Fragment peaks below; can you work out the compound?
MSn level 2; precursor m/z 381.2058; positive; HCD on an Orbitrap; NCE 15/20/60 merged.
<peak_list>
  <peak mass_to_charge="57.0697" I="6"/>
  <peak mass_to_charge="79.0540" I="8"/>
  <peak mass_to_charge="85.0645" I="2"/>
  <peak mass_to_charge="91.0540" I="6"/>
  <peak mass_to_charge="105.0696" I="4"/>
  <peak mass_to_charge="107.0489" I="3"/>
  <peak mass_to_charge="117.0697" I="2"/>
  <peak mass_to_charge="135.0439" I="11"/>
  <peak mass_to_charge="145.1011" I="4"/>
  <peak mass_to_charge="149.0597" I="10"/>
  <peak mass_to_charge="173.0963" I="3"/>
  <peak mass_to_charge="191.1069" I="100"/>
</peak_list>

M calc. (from [M+H]+): 381.2058 - 1.0073 = 380.1985 Da
Candidates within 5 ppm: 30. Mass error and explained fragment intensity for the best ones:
C24H28O4 -0.6 ppm, 100%
C19H29ClN4O2 +1.6 ppm, 100%
C21H29FO5 -3.6 ppm, 100%
Rather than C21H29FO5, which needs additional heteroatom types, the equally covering C24H28O4 is selected (-0.6 ppm, RDBE 11).
Breaking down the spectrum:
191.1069 C12H15O2+, loss of C12H14O2
149.0597 C9H9O2+, loss of C15H20O2
145.1011 C11H13+, loss of C13H16O4
135.0439 C8H7O2+, loss of C16H22O2
91.0540 C7H7+, loss of C17H22O4
79.0540 C6H7+, loss of C18H22O4
57.0697 C4H9+, loss of C20H20O4; butyl cation
Based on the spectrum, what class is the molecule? Furanones
Where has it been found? Ligusticum striatum, Ligusticum sinense, among others
The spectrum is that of Levistilide A, C24H28O4, SMILES CCCC=C1OC(=O)C2=C1CCC1C3C=C4C(=O)OC(=CCCC)C4(CC3)C21.
